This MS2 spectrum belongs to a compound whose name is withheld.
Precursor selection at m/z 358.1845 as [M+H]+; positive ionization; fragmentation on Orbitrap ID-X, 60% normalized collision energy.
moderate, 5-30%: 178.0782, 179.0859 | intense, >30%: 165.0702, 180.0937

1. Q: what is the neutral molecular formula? C21H27NO2S
2. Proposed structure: Cc1ccc(C(NC2CCCCC2)c2cccc(S(C)(=O)=O)c2)cc1
